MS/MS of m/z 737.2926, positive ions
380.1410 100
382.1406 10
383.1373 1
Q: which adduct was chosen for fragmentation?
[2M+Na]+
Calculate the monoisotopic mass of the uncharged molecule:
357.1511
From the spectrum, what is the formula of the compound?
C19H23N3O2S
Which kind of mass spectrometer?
Bruker timsTOF Pro 2
Collision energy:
20/40/60 eV combined
Collision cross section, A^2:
274.6
